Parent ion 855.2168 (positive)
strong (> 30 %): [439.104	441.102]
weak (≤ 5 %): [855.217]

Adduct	[2M+Na]+
Formula	C21H21ClN2O5
Instrument	Bruker timsTOF Pro 2
Collision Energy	stepped 20/40/60 eV
Ccs	275.3
